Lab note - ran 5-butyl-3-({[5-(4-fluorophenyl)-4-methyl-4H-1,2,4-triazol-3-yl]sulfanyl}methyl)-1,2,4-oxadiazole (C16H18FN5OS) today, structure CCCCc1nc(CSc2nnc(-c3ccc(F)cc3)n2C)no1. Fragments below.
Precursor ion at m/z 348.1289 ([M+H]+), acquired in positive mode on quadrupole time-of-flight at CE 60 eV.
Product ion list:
- over 30%: 95.029,122.041,136.056,150.059,208.035,210.046
- 5 to 30%: 74.006,109.043,110.042,121.033,134.041,137.055,149.051,151.067,176.062
- up to 5%: 75.023,139.001,154.013,178.078,212.045
